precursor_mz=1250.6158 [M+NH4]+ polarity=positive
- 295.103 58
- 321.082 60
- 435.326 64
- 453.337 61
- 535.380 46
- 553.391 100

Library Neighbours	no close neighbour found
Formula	C59H92O27
Class	Terpene glycosides
Smiles	C12=CCC3C4(C)CCC(OC5OC(C(=O)O)C(O)C(OC6OCC(O)C(OC7OCC(O)C(O)C7O)C6O)C5OC5OC(CO)C(O)C(O)C5O)C(C)(C)C4CCC3(C)C1(C)C(O)C(O)C1(CO)C2CC(C)(C)C(OC(=O)C(C)=CC)C1OC(C)=O
Instrument	Orbitrap ID-X
Collision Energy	NCE 15
